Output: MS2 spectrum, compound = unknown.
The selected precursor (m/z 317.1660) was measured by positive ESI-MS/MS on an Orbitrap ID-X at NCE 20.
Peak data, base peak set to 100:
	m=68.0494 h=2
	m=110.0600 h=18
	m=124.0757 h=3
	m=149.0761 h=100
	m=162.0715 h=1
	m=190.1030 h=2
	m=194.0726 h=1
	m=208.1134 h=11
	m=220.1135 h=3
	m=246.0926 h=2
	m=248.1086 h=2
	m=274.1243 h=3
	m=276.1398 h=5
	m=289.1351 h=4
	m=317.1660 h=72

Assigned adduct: [M+H]+. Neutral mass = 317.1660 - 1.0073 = 316.1587 Da.
A 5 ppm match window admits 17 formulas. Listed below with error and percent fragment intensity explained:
C18H21FN2O2 +0.1 ppm, 100%
C8H19F3N8O2 +1.3 ppm, 87%
C11H18F2N8O +4.9 ppm, 90%
Peak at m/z 289.1351: consistent with C16H18FN2O2+ from C18H21FN2O2, impossible for C11H18F2N8O.
Since C18H21FN2O2 explains more fragment intensity than any rival, it was chosen (+0.1 ppm, RDBE 9).
Subformula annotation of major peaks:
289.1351 C16H18FN2O2+, loss of ethylene (C2H4)
274.1243 C16H17FNO2+, loss of C2H5N
208.1134 C12H15FNO+, loss of C6H7NO
149.0761 C10H10F+, loss of C8H12N2O2
110.0600 C6H8NO+, loss of C12H14FNO
Here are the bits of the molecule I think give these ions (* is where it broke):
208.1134 *N(C)C(=O)C1(c2cccc(F)c2)CCC1
149.0761 *C1(c2cccc(F)c2)CCC1
110.0600 *Cc1c(C)noc1C
These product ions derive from Cc1noc(C)c1CN(C)C(=O)C1(c2cccc(F)c2)CCC1, molecular formula C18H21FN2O2.
